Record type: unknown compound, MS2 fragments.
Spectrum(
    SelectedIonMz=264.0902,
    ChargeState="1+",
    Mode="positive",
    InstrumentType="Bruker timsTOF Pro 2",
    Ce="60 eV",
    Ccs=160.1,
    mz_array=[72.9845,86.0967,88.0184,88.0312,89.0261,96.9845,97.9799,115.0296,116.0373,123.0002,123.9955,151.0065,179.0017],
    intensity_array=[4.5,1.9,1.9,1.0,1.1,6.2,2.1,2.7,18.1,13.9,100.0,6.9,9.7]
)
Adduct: [M+H]+
Neutral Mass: 263.0825
Formula: C13H14ClN3O
Smiles: CCC1(NC(=O)c2n[nH]c3ccc(Cl)cc23)CC1
